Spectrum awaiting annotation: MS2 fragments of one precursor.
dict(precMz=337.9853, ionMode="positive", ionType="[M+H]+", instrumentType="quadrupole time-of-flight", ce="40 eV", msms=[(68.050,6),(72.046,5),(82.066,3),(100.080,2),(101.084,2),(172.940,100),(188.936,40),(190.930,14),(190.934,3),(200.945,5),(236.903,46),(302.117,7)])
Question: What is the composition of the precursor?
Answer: C11H14BrFNO3S+
Question: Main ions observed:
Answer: 236.903 C6H3BrFO2S+; 172.940 C6H3BrF+; 72.046 C3H6NO+; 68.050 C4H6N+
Question: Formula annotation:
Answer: C11H13BrFNO3S
Question: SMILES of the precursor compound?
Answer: O=S(=O)(c1ccc(F)cc1Br)N1CCC(O)CC1
